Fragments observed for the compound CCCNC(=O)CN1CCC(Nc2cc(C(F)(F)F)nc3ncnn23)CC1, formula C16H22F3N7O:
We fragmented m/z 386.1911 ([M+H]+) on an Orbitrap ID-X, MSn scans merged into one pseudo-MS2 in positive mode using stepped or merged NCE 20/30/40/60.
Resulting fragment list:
strong (>30%): 72.081 [C4H10N+] 96.081 [C6H10N+] 183.149 [C10H19N2O+] 386.191 [C16H23F3N7O+]
medium (5-30%): 42.034 [C2H4N+] 44.049 [C2H6N+] 55.054 [C4H7+] 84.081 [C5H10N+] 124.076 [C7H10NO+] 129.102 [C6H13N2O+] 181.134 [C10H17N2O+] 203.054 256.080 [C10H9F3N5+] 299.123 [C12H14F3N6+]
weak (<5%): 53.039 [C4H5+] 54.034 [C3H4N+] 69.070 [C5H9+] 143.118 [C7H15N2O+] 204.049 [C6H5F3N5+]
